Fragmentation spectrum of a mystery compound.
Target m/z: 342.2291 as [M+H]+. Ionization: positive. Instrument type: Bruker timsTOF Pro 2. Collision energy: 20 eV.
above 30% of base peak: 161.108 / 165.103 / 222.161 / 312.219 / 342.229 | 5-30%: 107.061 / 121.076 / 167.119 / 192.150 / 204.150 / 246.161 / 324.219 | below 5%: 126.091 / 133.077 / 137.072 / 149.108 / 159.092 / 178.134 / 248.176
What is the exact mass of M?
341.2216
Precursor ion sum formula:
C19H28N5O+
What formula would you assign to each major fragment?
312.219 C18H26N5+; 222.161 C12H20N3O+; 165.103 C9H13N2O+; 161.108 C10H13N2+; 107.061 C6H7N2+
Fragment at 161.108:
C10H13N2+
In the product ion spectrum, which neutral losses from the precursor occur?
CH2O (formaldehyde) to 312.219
Formula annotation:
C19H27N5O
Total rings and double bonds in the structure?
9
What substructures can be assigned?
secondary amine; aniline nitrogen; pyridine; piperidine; pyrazole
Annotated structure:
Cc1nn(C)cc1C1OCCC1NC1CCN(c2ccccn2)CC1
Identified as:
N-[(2R,3S)-2-(1,3-dimethyl-1H-pyrazol-4-yl)oxolan-3-yl]-1-(pyridin-2-yl)piperidin-4-amine
